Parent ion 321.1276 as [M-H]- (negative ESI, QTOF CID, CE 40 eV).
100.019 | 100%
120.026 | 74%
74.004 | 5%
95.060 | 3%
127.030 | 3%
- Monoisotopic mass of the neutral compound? 322.1342
- Which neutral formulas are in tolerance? C17H15FN6 (+2.0 ppm), C8H21ClF2N6O3 (+5.3 ppm), C21H19FO2 (-6.3 ppm), C15H25Cl2FN2 (-9.3 ppm); 46 CHNOPSFCl formulas within 10 ppm
- Which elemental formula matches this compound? C17H15FN6
- Proposed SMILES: Cc1cc(C)n(-c2cncc(NCc3ccc(C#N)cc3F)n2)n1
- Name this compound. 4-({[6-(3,5-dimethyl-1H-pyrazol-1-yl)pyrazin-2-yl]amino}methyl)-3-fluorobenzonitrile
